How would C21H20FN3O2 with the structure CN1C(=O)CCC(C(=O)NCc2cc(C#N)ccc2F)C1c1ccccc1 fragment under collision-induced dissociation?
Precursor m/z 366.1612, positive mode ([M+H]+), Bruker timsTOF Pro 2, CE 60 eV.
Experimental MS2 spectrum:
Minor [≤ 5 %]:
103.056	131.047	146.095	188.109
Intermediate [5–30 %]:
107.030	120.081	127.054	128.063	131.086	157.064
Dominant [> 30 %]:
91.055	115.055	117.070	129.070	134.041	143.049
Ion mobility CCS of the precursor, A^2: 180.5
